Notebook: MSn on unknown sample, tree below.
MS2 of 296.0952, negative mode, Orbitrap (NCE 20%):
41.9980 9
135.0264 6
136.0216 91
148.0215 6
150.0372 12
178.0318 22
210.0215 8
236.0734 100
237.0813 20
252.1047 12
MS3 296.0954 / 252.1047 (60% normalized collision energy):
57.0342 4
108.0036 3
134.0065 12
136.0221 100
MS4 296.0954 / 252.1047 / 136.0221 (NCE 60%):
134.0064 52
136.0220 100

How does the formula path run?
C14H18NO4S-, minus CO2 gives C13H18NO2S-, minus C6H12O2 gives C7H6NS-
1. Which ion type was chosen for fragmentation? [M-H]-
2. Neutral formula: C14H19NO4S
3. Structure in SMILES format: c1(SC)ccc(C(NC(=O)OC(C)(C)C)C(=O)O)cc1
